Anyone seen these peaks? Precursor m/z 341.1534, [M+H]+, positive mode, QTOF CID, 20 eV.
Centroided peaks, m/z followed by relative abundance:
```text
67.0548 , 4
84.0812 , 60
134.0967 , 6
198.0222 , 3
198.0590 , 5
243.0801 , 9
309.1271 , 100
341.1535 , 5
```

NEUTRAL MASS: 340.1457
PRECURSOR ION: C16H25N2O4S+
FRAGMENTS: 309.1271 C15H21N2O3S+, 243.0801 C10H15N2O3S+, 198.0590 C9H12NO2S+, 134.0967 C9H12N+, 84.0812 C5H10N+
NEUTRAL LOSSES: CH4O (methanol) to 309.1271
FORMULA: C16H24N2O4S
RDBE: 6
GROUPS: amide; methoxy; sulfonamide; benzene ring
NAME: 2-[4-(dimethylsulfamoyl)phenyl]-N-[(1R,2S)-2-(methoxymethyl)cyclobutyl]acetamide
SMILES: COCC1CCC1NC(=O)Cc1ccc(S(=O)(=O)N(C)C)cc1
